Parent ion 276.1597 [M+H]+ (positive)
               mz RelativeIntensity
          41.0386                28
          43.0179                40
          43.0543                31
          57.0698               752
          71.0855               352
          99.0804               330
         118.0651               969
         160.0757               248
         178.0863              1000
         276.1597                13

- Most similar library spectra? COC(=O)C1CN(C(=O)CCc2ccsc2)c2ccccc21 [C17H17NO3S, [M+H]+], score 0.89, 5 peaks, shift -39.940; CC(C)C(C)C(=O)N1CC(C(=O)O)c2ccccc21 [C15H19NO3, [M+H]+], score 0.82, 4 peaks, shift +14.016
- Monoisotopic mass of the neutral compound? 275.1521
- Possible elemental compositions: C16H21NO3 (+1.0 ppm), C9H21N7OS (-1.5 ppm), C14H23F2NS (+1.8 ppm), C13H22FNO4 (-3.1 ppm); 6 CHNOPSFCl formulas within 5 ppm
- Elemental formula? C16H21NO3
- Notable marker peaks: 57.0698 = butyl cation
- Structural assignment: CC(C)(C)CC(=O)N1CC(CC(=O)O)c2ccccc21
- Which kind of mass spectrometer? Orbitrap ID-X
- Which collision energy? NCE 30
